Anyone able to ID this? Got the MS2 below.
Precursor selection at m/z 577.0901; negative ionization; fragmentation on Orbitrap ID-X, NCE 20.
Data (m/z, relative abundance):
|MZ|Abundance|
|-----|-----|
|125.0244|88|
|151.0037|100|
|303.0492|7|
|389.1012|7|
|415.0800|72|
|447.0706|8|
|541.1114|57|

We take [M+Cl]-, so the intact neutral weighs 577.0901 - 34.9694 = 542.1207 Da.
Searched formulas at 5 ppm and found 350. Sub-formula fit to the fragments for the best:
C30H21F2N2O4P 0.0 ppm, 100%
C22H26N2O12S +0.1 ppm, 100%
C25H23ClN4O8 +0.5 ppm, 100%
C30H22O10 -1.1 ppm, 100%
Candidate C30H22O10 preferred (-1.1 ppm, RDBE 20); candidates such as C22H26N2O12S achieve the same coverage only with more heteroatom kinds.
Major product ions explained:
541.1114 C30H21O10-, loss of hydrogen chloride (ClH)
447.0706 C24H15O9-, loss of C6H7ClO
151.0037 C7H3O4-, loss of C23H19ClO6
125.0244 C6H5O3-, loss of C24H17ClO7
So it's O=C1CC(c2ccc(O)cc2)Oc2c1c(O)cc(O)c2C1C(=O)c2c(O)cc(O)cc2OC1c1ccc(O)cc1, which fits C30H22O10.
Note: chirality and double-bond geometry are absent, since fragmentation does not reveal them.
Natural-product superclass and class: Shikimates and Phenylpropanoids / Flavonoids
Typical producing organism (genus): Garcinia
